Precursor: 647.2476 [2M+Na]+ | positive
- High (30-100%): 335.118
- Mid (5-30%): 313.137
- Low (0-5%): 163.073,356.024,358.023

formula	C15H18F2N2O3
smiles	C1CCOc2cc(CNC(=O)N3CCC(F)(F)C3)ccc2O1
instrument	Bruker timsTOF Pro 2
collision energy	stepped 20/40/60 eV
ccs	237.2
